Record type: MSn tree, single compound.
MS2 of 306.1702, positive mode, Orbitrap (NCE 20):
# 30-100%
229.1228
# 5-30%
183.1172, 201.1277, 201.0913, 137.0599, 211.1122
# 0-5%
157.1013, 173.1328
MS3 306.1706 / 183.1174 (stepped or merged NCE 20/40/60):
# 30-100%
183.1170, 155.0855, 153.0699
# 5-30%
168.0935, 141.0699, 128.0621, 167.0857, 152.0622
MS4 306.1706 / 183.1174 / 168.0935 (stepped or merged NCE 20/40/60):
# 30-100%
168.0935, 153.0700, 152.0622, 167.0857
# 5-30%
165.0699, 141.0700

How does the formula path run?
C17H24NO4+, minus C3H9NO4 gives C14H15+, minus CH3 gives C13H12+
adduct	[M+NH4]+
formula	C17H20O4
class	Prenol lipids / Terpene lactones
name	Zaluzanin D
smiles	CC(=O)OC1CC2C(=C)CCC3C(=C)C(=O)OC3C2C1=C
reported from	Zaluzania triloba, Zaluzania angusta
